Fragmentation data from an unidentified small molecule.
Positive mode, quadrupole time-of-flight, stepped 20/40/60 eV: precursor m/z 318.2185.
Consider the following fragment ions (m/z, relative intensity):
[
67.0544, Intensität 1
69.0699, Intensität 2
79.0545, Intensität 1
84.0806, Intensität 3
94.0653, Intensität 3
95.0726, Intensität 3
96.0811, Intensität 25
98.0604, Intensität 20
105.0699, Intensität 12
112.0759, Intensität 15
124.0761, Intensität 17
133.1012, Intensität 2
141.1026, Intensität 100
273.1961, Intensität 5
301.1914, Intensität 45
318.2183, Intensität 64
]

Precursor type [M+H]+; M(neutral) = 318.2185 - 1.0073 = 317.2112 Da.
There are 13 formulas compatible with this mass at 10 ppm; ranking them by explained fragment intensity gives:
C11H24FN9O +7.7 ppm, 100%
C18H27N3O2 +2.8 ppm, 99%
C15H28FN3O3 -0.8 ppm, 73%
C15H31N3O2S -7.8 ppm, 73%
C11H27N9S +0.7 ppm, 37%
Candidate C18H27N3O2 preferred (+2.8 ppm, RDBE 7); candidates such as C11H24FN9O achieve the same coverage only with more heteroatom kinds.
Can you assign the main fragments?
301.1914 C18H25N2O2+, loss of ammonia (H3N)
141.1026 C7H13N2O+, loss of C11H15NO
124.0761 C7H10NO+, loss of C11H18N2O
98.0604 C5H8NO+, loss of C13H20N2O
96.0811 C6H10N+, loss of C12H18N2O2
Note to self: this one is Cc1ccccc1CC(C)NC(=O)CN1CCC(C(N)=O)CC1, C18H27N3O2.
